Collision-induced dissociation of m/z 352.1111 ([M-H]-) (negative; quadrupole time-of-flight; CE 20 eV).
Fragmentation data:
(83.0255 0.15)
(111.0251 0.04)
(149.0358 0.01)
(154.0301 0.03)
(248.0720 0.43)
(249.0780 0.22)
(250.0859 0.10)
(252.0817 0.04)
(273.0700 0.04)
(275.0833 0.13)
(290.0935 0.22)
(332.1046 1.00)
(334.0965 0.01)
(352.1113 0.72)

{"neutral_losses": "FH (hydrogen fluoride) to 332.1046", "formula": "C19H16FN3O3", "smiles": "Cc1nnc(C2Cc3ccccc3CN2C(=O)c2c(O)cccc2F)o1"}
